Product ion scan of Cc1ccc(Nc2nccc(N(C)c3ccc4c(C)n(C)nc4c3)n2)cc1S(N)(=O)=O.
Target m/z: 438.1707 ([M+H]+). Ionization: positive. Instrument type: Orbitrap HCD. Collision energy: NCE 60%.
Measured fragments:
# 30-100%
357.1818 342.1584 341.1506 328.1555 327.1352 302.1399 184.0866 56.0492
# 5-30%
313.1393 301.1334 300.1251 174.1023
